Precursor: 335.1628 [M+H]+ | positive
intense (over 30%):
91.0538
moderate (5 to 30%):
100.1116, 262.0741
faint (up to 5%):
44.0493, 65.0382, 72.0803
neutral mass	334.1560
formula	C17H23ClN4O
precursor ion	C17H24ClN4O+
fragments	262.0741 C13H13ClN3O+; 100.1116 C6H14N+; 91.0538 C7H7+; 72.0803 C4H10N+
diagnostic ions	91.0538 = benzyl/tropylium
smiles	CCN(CC)CCn1ncc(NCc2ccccc2)c(Cl)c1=O
instrument	Orbitrap ID-X
collision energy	NCE 60%
